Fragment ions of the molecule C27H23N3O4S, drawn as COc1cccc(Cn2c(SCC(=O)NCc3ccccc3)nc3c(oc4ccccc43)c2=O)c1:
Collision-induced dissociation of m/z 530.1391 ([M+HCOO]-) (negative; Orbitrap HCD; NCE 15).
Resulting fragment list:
```text
• 44.9979/45
• 321.0890/100
• 351.0828/19
• 484.1368/50
```
